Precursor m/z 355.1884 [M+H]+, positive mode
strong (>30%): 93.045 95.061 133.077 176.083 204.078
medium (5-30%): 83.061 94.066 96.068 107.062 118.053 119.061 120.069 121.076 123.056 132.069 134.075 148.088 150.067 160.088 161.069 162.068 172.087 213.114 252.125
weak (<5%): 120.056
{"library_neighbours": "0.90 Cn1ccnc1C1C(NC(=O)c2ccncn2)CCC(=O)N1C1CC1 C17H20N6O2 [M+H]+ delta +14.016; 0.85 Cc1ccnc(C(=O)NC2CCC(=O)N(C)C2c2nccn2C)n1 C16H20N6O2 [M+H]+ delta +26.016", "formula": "C18H22N6O2", "fragments": "204.078 C10H10N3O2+; 176.083 C9H10N3O+; 162.068 C8H8N3O+; 148.088 C8H10N3+; 133.077 C8H9N2+; 95.061 C5H7N2+; 93.045 C5H5N2+; 83.061 C4H7N2+", "name": "N-[(2R,3R)-1-cyclopropyl-2-(1-methyl-1H-imidazol-2-yl)-6-oxopiperidin-3-yl]-4-methylpyrimidine-2-carboxamide", "smiles": "Cc1ccnc(C(=O)NC2CCC(=O)N(C3CC3)C2c2nccn2C)n1", "instrument": "Bruker timsTOF Pro 2", "collision_energy": "60 eV", "ccs": "185.1"}
